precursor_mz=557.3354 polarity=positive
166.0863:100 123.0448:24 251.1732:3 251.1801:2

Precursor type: [2M+H]+. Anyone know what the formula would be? C15H22N2O3. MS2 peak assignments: 166.0863 C9H12NO2+, 123.0448 C7H7O2+. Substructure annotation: amide; lactam; piperazine; furan. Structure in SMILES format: CCc1occc1C(=O)N1CCNC(=O)C1CC(C)C. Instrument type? Bruker timsTOF Pro 2. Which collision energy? 60 eV. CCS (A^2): 227.9.
